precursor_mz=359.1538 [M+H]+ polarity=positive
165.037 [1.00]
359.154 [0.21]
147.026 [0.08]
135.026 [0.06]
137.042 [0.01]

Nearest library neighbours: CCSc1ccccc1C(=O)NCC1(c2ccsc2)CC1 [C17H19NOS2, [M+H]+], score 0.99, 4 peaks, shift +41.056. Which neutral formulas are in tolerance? C18H22N4O2S (+0.5 ppm), C13H25F2N2O5P (-1.1 ppm), C17H24ClFN2O3 (+1.6 ppm), C23H19FN2O (-4.5 ppm); 37 CHNOPSFCl formulas within 5 ppm. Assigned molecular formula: C18H22N4O2S. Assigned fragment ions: 165.037 C9H9OS+, 147.026 C9H7S+, 135.026 C8H7S+. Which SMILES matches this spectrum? CCSc1ccccc1C(=O)N1CCC(n2cc(NC(C)=O)cn2)C1. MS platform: Orbitrap ID-X. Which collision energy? NCE 20.
